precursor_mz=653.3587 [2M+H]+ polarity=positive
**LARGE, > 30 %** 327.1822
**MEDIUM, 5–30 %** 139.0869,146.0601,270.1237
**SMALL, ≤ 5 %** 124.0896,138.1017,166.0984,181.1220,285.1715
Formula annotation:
C18H22N4O2
Major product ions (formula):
327.1822 C18H23N4O2+, 146.0601 C9H8NO+, 139.0869 C7H11N2O+
Count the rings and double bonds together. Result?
10
Structural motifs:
methoxy; tertiary amine; nitrile; benzene ring; piperidine
Suggested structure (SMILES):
COc1cc(CN2CCCC(c3nnc(C)o3)C2C)ccc1C#N
MS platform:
Bruker timsTOF Pro 2
CE:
stepped 20/40/60 eV
Collision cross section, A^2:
251.7
